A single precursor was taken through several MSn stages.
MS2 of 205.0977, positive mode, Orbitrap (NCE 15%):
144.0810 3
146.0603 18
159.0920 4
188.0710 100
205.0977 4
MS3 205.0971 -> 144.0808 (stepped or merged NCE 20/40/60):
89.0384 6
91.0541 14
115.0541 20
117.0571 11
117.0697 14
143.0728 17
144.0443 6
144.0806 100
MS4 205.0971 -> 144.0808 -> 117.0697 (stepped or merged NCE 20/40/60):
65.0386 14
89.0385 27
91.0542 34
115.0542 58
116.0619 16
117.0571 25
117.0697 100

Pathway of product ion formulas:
C11H13N2O2+ -(CH3NO2)-> C10H10N+ -(CHN)-> C9H9+
{"adduct": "[M+H]+", "formula": "C11H12N2O2", "name": "tryptophan", "smiles": "NC(Cc1c[nH]c2ccccc12)C(=O)O", "reported_from": "Atractylodes lancea, Solanum lycopersicum, Caenorhabditis elegans, Pisum sativum and others"}
